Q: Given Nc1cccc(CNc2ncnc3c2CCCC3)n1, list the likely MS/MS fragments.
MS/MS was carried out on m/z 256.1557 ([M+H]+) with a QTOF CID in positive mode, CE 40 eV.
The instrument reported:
80.0501 ... 48, 107.0610 ... 100, 122.0721 ... 3, 124.0874 ... 2, 134.0716 ... 2
135.0923 ... 4, 148.0873 ... 3, 150.1033 ... 15, 211.0981 ... 2, 212.1185 ... 3
239.1293 ... 3, 256.1562 ... 17
